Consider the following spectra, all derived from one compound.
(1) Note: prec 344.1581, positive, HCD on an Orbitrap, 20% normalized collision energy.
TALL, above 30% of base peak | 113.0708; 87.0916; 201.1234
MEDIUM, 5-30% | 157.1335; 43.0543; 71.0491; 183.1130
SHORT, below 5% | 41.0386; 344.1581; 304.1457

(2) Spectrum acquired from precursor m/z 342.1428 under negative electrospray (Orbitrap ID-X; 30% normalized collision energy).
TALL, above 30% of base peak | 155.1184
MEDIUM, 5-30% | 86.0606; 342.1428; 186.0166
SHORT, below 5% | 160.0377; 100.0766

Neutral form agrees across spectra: 343.1508 from 344.1581 as [M+H]+, 343.1501 from 342.1428 as [M-H]-.
Formula: C16H20F3N3O2
Fragments: from the [M+H]+ precursor, 157.1335 C8H17N2O+; 113.0708 C5H9N2O+; 87.0916 C4H11N2+; 71.0491 C4H7O+; 43.0543 C3H7+
Smiles: CC(C)C(=O)N1CCN(C(=O)Nc2ccccc2C(F)(F)F)CC1
